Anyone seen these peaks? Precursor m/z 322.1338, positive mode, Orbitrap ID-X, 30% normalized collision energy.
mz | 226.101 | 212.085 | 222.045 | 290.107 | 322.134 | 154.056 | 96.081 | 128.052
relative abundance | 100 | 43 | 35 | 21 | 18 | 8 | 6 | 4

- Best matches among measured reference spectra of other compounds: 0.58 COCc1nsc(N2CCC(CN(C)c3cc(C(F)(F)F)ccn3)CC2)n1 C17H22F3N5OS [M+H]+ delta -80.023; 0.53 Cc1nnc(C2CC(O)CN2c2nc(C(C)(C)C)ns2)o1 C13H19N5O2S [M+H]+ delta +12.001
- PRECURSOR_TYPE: [M+H]+
- Mass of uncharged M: 321.1259
- Chemical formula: C14H19N5O2S
